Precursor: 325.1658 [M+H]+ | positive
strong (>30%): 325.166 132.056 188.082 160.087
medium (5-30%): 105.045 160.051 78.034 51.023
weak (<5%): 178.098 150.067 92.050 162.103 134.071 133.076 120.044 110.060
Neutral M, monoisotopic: 324.1586
Formula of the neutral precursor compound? C18H20N4O2
Ion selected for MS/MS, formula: C18H21N4O2+
Write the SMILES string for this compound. CCOc1cccc(NC(=O)c2cc3cnn(CC)c3nc2C)c1
MS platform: Orbitrap ID-X, MSn scans merged into one pseudo-MS2
Energy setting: merged NCE 15/20/40/45/60
